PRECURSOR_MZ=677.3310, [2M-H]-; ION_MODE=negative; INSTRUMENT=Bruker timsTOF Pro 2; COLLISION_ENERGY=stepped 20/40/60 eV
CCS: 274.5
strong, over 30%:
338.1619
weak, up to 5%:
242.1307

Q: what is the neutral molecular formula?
C18H21N5O2
Name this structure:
N-[5-(adamantan-1-yl)-1H-pyrazol-3-yl]-6-oxo-1,6-dihydropyridazine-3-carboxamide
Deduced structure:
O=C(Nc1cc(C23CC4CC(CC(C4)C2)C3)[nH]n1)c1ccc(=O)[nH]n1
